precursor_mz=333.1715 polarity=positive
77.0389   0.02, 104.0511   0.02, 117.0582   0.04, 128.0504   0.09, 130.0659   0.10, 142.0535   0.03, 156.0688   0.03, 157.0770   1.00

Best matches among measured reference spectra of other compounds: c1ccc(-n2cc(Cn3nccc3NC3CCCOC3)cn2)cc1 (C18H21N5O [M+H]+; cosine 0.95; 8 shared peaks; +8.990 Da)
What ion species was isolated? [M+H]+
Based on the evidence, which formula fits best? C20H20N4O
Q: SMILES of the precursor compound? NC(=O)C1Cc2ccccc2CN1Cc1cnn(-c2ccccc2)c1
Identify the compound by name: 2-[(1-phenyl-1H-pyrazol-4-yl)methyl]-1,2,3,4-tetrahydroisoquinoline-3-carboxamide
Instrument: Bruker timsTOF Pro 2
Energy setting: 40 eV
Collision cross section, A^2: 183.4
